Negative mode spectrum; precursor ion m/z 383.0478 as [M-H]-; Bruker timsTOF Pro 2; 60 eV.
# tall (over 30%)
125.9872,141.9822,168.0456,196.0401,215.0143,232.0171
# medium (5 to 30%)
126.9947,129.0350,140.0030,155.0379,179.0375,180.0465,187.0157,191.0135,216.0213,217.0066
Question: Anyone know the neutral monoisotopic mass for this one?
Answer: 384.0547
Question: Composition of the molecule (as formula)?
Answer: C16H17ClN2O5S
Question: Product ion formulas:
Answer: 126.9947 C6H4ClO-
Question: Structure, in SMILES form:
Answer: CCNC(=O)COc1cccc(NS(=O)(=O)c2cccc(Cl)c2O)c1
